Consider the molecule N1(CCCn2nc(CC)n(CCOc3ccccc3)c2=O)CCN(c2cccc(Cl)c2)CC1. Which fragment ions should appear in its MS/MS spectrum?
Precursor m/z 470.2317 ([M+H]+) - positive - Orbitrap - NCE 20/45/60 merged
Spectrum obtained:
56.0494 : 24%
83.0602 : 63%
91.0538 : 2%
93.0697 : 3%
121.0647 : 5%
126.0661 : 7%
138.1026 : 2%
140.0819 : 19%
152.0823 : 2%
153.0897 : 8%
154.0976 : 18%
180.1134 : 20%
181.1213 : 5%
190.0865 : 44%
246.1244 : 47%
274.1560 : 100%
470.2318 : 37%
